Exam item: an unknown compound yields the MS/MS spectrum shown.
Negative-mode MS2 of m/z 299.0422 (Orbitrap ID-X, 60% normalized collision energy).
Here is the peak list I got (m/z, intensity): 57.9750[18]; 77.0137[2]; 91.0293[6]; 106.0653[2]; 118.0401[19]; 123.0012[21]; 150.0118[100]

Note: [M-H]- assumed; M = 299.0422 + 1.0073 = 300.0495 Da.
Candidates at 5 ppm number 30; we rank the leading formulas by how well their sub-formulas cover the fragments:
C11H10F2N4O2S +0.7 ppm, 100%
C14H12N4S2 -2.9 ppm, 100%
C8H11F3N4O3S -3.1 ppm, 100%
C6H11ClF2N8S +3.6 ppm, 100%
C14H9FN4OS +4.6 ppm, 100%
Equal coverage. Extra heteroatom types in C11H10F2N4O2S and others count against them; C14H12N4S2 stands (-2.9 ppm, RDBE 11).
Here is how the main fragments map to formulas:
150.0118 C6H4N3S-, loss of C8H7NS
57.9750 CNS-, loss of C13H11N3S
Bond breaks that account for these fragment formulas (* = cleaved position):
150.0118 *Nc1ccc2nsnc2c1
Confirmed: Cc1ccc(NC(=S)Nc2ccc3nsnc3c2)cc1 (C14H12N4S2).
